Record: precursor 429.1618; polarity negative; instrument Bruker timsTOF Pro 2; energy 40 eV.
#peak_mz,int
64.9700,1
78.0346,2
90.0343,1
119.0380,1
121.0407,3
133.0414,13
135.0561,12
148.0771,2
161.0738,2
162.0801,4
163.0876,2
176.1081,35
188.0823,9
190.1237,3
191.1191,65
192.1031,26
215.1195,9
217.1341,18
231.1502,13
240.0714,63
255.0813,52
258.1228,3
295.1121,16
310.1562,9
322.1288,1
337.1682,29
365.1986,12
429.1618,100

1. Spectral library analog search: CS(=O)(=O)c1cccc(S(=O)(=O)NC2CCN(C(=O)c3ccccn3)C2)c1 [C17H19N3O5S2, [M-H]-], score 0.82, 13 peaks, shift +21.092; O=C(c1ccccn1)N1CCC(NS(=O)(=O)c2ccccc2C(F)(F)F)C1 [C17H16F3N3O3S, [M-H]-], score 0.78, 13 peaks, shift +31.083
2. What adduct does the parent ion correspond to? [M-H]-
3. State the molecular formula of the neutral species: C21H26N4O4S
4. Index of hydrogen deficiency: 11
5. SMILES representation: CCN(CC)C(=O)c1ccc(S(=O)(=O)NC2CCN(C(=O)c3ccccn3)C2)cc1
